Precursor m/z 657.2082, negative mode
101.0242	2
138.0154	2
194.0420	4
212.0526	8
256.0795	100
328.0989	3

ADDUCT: [2M-H]-
FORMULA: C15H17F2NO5
FRAGMENTS: 256.0795 C12H12F2NO3-; 212.0526 C10H8F2NO2-; 194.0420 C10H6F2NO-
GROUPS: carboxylic acid; amide; benzene ring; aryl fluoride
SMILES: O=C(O)CCN(Cc1ccc(F)c(F)c1)C(=O)C1COCCO1
INSTRUMENT: Bruker timsTOF Pro 2
COLLISION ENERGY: 60 eV
CCS: 249.6
